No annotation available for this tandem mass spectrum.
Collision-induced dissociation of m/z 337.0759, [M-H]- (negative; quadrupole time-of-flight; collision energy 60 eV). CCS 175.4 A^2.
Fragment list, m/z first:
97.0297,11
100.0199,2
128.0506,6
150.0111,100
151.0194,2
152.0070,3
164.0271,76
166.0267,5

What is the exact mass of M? 338.0833
What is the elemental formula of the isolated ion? C16H15ClFN2O3-
Note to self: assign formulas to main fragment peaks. 164.0271 C9H7ClN-, 150.0111 C8H5ClN-, 128.0506 C9H6N-, 97.0297 C5H5O2-
The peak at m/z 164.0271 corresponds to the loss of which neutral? C7H8FNO3
Write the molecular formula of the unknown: C16H16ClFN2O3
Ring/double-bond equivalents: 9
Present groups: carboxylic acid; amide; benzene ring; indole; pyrrolidine; aryl chloride
Deduced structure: c1ccc2c(Cl)c(C(=O)N3CCC(C(F)C(=O)O)C3)n(C)c2c1
